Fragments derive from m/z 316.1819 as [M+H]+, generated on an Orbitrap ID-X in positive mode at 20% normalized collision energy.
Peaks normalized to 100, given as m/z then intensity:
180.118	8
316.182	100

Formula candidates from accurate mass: C18H22FN3O (-0.2 ppm), C8H20F3N9O (+1.1 ppm), C10H26FN5O3S (+1.9 ppm), C21H21N3 (+3.4 ppm), C13H22F5N3 (+3.9 ppm); 10 CHNOPSFCl formulas within 5 ppm. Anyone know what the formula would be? C18H22FN3O. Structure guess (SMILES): Cc1n[nH]c(C)c1CC(=O)N1CCC(c2ccccc2F)CC1.
